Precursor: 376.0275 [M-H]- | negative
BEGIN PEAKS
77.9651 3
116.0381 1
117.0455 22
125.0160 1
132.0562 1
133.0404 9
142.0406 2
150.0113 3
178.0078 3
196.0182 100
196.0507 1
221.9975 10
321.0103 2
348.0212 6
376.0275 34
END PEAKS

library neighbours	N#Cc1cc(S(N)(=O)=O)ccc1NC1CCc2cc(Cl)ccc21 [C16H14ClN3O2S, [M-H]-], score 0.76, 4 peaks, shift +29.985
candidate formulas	C15H12ClN5O3S (-0.4 ppm), C8H15ClF3NO10 (+3.0 ppm), C8H15Cl2FN7O3P (+3.4 ppm); 83 CHNOPSFCl formulas within 5 ppm
formula	C15H12ClN5O3S
groups	amide, sulfonamide, benzene ring, aryl chloride
smiles	O=C(Cc1ccc(Cl)cc1)NS(=O)(=O)c1cccc(-n2cnnn2)c1
instrument	Orbitrap ID-X
collision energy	NCE 20%
